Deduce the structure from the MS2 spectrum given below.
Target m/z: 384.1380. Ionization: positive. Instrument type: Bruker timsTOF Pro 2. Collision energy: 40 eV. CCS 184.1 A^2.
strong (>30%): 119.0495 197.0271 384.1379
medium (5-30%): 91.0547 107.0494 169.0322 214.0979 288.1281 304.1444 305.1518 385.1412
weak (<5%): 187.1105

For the [M+H]+ case the neutral comes to 384.1380 - 1.0073 = 383.1307 Da.
At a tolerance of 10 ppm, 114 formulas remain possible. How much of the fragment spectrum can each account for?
C15H24F2NO6P -0.5 ppm, 88%
C11H23FN7O3PS +0.7 ppm, 90%
C20H21N3O3S +0.9 ppm, 90%
C17H22FN3O4S -2.0 ppm, 90%
C15H22ClN7OS +3.2 ppm, 90%
Tied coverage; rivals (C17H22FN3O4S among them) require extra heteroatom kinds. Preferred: C20H21N3O3S, +0.9 ppm, RDBE 12.
Breaking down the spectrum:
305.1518 C19H19N3O+, loss of CH3O2S
304.1444 C19H18N3O+, loss of CH4O2S
214.0979 C12H12N3O+, loss of C8H10O2S
197.0271 C9H9O3S+, loss of C11H13N3
169.0322 C8H9O2S+, loss of C12H13N3O
119.0495 C8H7O+, loss of C12H15N3O2S
91.0547 C7H7+, loss of C13H15N3O3S
For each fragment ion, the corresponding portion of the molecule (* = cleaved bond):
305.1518 *c1ccc(C)c(C(=O)Nc2cccc(-n3nc(C)cc3C)c2)c1
304.1444 *c1ccc(C)c(C(=O)Nc2cccc(-n3nc(C)cc3C)c2)c1
214.0979 *C(=O)Nc1cccc(-n2nc(C)cc2C)c1
197.0271 *C(=O)c1cc(S(C)(=O)=O)ccc1C
The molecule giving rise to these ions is Cc1cc(C)n(-c2cccc(NC(=O)c3cc(S(C)(=O)=O)ccc3C)c2)n1 (C20H21N3O3S).
